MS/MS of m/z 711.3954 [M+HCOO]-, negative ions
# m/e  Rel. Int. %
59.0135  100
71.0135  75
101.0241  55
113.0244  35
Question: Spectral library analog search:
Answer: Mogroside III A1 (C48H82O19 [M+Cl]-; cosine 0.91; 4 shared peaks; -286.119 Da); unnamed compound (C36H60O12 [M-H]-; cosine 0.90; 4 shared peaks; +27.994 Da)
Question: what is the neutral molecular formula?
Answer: C36H58O11
Question: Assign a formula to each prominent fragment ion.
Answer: 113.0244 C5H5O3-; 101.0241 C4H5O3-; 71.0135 C3H3O2-; 59.0135 C2H3O2-
Question: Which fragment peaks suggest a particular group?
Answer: 113.0244 = hexuronic-acid or hexose ring fragment, 59.0135 = acetate or sugar cross-ring ion
Question: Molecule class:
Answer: Prenol lipids / Terpene glycosides
Question: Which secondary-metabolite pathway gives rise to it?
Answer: Terpenoids > Triterpenoids
Question: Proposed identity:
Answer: 3-(Hexopyranosyloxy)-2,6,23-trihydroxyolean-12-en-28-oic acid
Question: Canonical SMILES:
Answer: CC12CCC3(C(=O)O)CCC(C)(C)CC3C1=CCC1C3(C)CC(O)C(OC4OC(CO)C(O)C(O)C4O)C(C)(CO)C3C(O)CC12C
Question: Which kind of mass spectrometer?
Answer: Orbitrap ID-X
Question: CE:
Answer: 60% (normalized)
